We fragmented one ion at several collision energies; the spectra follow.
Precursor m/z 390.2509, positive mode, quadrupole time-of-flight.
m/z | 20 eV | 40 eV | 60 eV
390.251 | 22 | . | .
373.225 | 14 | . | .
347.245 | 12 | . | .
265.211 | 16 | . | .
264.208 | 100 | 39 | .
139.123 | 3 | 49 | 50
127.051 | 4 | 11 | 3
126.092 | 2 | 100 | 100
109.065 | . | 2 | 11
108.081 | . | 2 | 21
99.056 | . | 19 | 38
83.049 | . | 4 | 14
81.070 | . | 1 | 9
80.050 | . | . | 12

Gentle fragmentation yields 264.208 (C15H26N3O+) as the main ion, while stronger fragmentation makes 126.092 (C7H12NO+) the main ion.
Q: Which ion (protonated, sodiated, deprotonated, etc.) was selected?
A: [M+H]+
Q: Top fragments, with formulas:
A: 373.225 C20H29N4O3+, 347.245 C19H31N4O2+, 264.208 C15H26N3O+, 139.123 C8H15N2+, 127.051 C5H7N2O2+, 126.092 C7H12NO+, 109.065 C7H9O+, 108.081 C7H10N+
Q: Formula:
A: C20H31N5O3
Q: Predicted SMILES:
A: NC(=O)NC1(C(=O)N2CCCC(Cc3nc(C4CCCCCC4)no3)C2)CC1
Q: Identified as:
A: (1-{3-[(3-cycloheptyl-1,2,4-oxadiazol-5-yl)methyl]piperidine-1-carbonyl}cyclopropyl)urea
